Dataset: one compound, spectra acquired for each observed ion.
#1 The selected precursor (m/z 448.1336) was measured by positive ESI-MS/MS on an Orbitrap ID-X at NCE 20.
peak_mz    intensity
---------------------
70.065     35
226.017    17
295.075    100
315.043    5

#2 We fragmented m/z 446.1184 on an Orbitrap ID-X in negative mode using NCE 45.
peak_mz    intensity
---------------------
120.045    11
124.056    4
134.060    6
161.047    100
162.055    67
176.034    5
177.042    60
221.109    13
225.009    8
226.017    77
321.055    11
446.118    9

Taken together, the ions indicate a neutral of 447.1263 from 448.1336 as [M+H]+, 447.1257 from 446.1184 as [M-H]-.
FORMULA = C21H22FN3O5S
FRAGMENTS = from the [M-H]- precursor, 321.055 C14H13N2O5S-; 226.017 C9H8NO4S-; 162.055 C9H8NO2-; 161.047 C9H7NO2-; 120.045 C7H6NO-
SMILES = Cc1ccc(NC(=O)C2CCCN2S(=O)(=O)c2cc3c(cc2C)NC(=O)CO3)cc1F
